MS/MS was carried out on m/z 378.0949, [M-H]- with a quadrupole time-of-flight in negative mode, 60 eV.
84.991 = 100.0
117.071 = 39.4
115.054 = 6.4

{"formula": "C19H16F3NO4", "fragments": "117.071 C9H9-; 115.054 C9H7-; 84.991 CF3O-", "smiles": "O=C(O)C1CN(C(=O)c2ccccc2OC(F)(F)F)CC1c1ccccc1", "name": "rac-(3R,4R)-4-phenyl-1-[2-(trifluoromethoxy)benzoyl]pyrrolidine-3-carboxylic acid"}
